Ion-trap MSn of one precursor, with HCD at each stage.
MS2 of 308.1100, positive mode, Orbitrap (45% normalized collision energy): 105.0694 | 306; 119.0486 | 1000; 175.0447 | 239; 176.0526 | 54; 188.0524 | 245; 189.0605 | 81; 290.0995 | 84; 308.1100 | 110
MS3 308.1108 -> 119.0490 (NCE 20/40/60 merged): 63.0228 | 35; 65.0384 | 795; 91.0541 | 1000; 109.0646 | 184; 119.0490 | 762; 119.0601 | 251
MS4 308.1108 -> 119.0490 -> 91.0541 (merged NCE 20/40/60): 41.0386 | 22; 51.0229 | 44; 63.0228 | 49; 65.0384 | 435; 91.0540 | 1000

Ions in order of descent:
C19H18NOS+ -(C11H11NS)-> C8H7O+ -(CO)-> C7H7+
1. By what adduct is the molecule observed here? [M+H]+
2. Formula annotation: C19H17NOS
3. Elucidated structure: Cc1ccc(C(=O)CSc2cc(C)c3ccccc3n2)cc1
